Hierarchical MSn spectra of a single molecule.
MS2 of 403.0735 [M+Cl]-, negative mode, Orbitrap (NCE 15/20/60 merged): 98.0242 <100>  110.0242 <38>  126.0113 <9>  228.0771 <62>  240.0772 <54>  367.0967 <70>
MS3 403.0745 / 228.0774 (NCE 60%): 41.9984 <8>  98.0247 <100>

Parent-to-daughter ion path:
C19H17Cl2N4O2-, minus C7H7Cl2N gives C12H10N3O2-
What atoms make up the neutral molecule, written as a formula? C19H17ClN4O2
Proposed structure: O=C(NCc1nc2ccccc2[nH]1)C1CC(=O)N(c2ccc(Cl)cc2)C1
